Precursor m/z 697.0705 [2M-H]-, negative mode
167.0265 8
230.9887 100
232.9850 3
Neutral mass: 349.0387
Determine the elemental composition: C13H16ClNO6S
Formula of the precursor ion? C26H31Cl2N2O12S2-
Identify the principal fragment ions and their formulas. 230.9887 C9H8ClO3S-; 167.0265 C9H8ClO-
rdbe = 6
Proper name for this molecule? (2S,3S)-2-(7-chloro-2-methyl-2,3-dihydro-1-benzofuran-5-sulfonamido)-3-hydroxybutanoic acid
Structural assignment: CC1Cc2cc(S(=O)(=O)NC(C(=O)O)C(C)O)cc(Cl)c2O1
Which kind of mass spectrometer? Bruker timsTOF Pro 2
Which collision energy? 60 eV
Collision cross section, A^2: 236.6
